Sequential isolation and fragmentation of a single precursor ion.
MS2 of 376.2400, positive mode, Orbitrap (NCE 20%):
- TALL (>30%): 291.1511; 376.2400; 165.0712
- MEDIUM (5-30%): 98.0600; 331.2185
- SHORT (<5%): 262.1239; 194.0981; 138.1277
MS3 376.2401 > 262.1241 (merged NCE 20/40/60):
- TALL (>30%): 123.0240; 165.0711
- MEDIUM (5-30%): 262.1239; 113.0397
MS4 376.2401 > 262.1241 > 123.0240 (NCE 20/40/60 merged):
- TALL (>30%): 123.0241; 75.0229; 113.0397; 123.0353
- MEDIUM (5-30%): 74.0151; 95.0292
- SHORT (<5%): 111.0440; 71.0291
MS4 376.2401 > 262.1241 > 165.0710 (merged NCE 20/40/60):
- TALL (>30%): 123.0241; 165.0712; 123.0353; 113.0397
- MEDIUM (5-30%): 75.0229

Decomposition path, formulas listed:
C21H31FN3O2+ -(C6H14N2)-> C15H17FNO2+ -(C8H13NO)-> C7H4FO+
C21H31FN3O2+ -(C6H14N2)-> C15H17FNO2+ -(C5H7NO)-> C10H10FO+
- What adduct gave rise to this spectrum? [M+H]+
- Formula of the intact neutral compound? C21H30FN3O2
- Name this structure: Pipamperone
- What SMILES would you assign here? NC(=O)C1(N2CCCCC2)CCN(CCCC(=O)c2ccc(F)cc2)CC1
